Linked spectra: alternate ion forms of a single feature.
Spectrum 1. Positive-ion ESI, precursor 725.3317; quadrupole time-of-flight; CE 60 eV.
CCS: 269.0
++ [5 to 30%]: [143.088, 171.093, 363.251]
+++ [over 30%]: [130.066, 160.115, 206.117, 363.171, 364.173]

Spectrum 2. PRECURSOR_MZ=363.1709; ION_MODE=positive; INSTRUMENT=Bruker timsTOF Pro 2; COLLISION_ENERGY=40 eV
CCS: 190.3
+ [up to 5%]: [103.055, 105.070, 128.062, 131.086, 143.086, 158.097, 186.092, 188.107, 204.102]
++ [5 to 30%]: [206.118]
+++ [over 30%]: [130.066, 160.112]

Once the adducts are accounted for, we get 362.1622 from 725.3317 as [2M+H]+; 362.1636 from 363.1709 as [M+H]+.
Q: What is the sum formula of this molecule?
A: C22H22N2O3
Q: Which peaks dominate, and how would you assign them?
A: from the [M+H]+ precursor, 206.118 C12H16NO2+, 160.112 C11H14N+, 143.086 C11H11+, 130.066 C9H8N+
Q: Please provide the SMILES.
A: c1ccccc1C1(C(=O)O)CCN(C(=O)Cc2c[nH]c3ccccc23)CC1
